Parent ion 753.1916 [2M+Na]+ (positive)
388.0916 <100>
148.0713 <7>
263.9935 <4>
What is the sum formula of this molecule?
C17H17F2N3O2S
Which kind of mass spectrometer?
Bruker timsTOF Pro 2
Collision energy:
60 eV
CCS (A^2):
252.9
